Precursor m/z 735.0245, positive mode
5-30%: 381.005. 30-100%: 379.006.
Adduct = [2M+Na]+
Formula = C13H13ClN4O2S2
Precursor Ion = C26H26Cl2N8NaO4S4+
Instrument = Bruker timsTOF Pro 2
Collision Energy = 40 eV
Ccs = 256.8
